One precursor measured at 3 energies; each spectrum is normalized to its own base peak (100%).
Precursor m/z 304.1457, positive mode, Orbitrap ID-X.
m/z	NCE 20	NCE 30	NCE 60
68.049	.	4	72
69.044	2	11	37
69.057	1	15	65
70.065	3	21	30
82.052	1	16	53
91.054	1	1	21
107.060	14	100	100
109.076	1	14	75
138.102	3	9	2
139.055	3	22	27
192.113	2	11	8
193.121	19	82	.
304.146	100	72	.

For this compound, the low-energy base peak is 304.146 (C16H19FN3O2+) and the high-energy base peak is 107.060 (C6H7N2+).
Question: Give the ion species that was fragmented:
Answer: [M+H]+
Question: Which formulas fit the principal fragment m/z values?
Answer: 193.121 C10H15N3O+; 192.113 C10H14N3O+; 139.055 C8H8FO+; 109.076 C6H9N2+; 107.060 C6H7N2+; 91.054 C7H7+; 82.052 C4H6N2+; 70.065 C4H8N+
Question: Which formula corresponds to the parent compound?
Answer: C16H18FN3O2
Question: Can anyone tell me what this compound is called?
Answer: 2-(2-fluorophenoxy)-1-{3-[(1H-imidazol-1-yl)methyl]azetidin-1-yl}propan-1-one
Question: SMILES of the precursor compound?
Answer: CC(Oc1ccccc1F)C(=O)N1CC(Cn2ccnc2)C1
